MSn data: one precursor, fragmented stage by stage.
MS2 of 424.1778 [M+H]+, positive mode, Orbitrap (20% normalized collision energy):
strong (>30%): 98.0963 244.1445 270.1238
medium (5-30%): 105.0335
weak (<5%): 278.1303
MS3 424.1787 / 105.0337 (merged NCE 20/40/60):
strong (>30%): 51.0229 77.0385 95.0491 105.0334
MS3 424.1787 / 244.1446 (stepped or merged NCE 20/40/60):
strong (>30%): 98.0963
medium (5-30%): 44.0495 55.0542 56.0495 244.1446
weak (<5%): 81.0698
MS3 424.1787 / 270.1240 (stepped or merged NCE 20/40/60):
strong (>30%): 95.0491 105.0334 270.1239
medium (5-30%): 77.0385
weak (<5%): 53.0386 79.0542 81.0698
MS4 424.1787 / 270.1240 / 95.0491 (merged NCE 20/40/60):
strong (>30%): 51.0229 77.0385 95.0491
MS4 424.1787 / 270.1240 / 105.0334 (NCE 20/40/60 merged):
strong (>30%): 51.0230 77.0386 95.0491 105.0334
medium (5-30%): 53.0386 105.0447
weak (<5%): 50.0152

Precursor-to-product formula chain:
C22H23FN5O3+, minus C15H18FN5O2 gives C7H5O+
C22H23FN5O3+, minus C8H5FN2O2 gives C14H18N3O+
C22H23FN5O3+, minus C7H7FN2O gives C15H16N3O2+, minus C9H9N3O gives C6H7O+
C22H23FN5O3+, minus C7H7FN2O gives C15H16N3O2+, minus C8H11N3O gives C7H5O+
{"formula": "C22H22FN5O3", "smiles": "NC(=O)c1cc(NC(=O)N2CCCCCC2c2noc(-c3ccccc3)n2)ccc1F"}
